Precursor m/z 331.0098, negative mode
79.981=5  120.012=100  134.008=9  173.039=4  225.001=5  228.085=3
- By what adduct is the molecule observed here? [M-H]-
- Calc. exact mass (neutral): 332.0168
- Possible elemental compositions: C11H13ClN4O2S2 (+0.7 ppm), C8H13F5O4S2 (-1.4 ppm), C10H11F3O7S (-2.1 ppm), C10H8F4O8 (+4.7 ppm), C13H13FO5S2 (-5.3 ppm); 111 CHNOPSFCl formulas within 10 ppm
- Based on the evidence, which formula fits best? C11H13ClN4O2S2
- Hydrogen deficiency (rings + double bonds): 7
- Functional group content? sulfonamide; thiophene; aryl chloride
- Inferred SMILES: O=S(=O)(NCc1cn(Cc2ccc(Cl)s2)nn1)C1CC1
- MS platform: Bruker timsTOF Pro 2
- Energy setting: 20/40/60 eV combined
- Collision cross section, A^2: 189.5
